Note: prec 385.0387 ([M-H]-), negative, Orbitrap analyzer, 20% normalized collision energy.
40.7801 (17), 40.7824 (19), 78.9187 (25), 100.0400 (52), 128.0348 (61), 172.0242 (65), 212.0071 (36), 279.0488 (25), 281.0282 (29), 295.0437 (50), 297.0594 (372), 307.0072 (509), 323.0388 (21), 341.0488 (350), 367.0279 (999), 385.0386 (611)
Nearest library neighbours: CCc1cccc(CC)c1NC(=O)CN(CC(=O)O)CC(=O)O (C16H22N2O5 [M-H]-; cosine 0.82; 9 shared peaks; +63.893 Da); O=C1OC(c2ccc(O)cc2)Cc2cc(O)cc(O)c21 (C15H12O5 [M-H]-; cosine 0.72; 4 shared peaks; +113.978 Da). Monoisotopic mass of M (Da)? 386.0477. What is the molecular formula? C15H19BrN2O5. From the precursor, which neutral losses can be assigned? H2O (water) to 367.0279. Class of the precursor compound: Amino acids, peptides, and analogues. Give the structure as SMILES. Cc1cc(C)c(NC(=O)CN(CC(=O)O)CC(=O)O)c(C)c1Br. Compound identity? Mebrofenin.
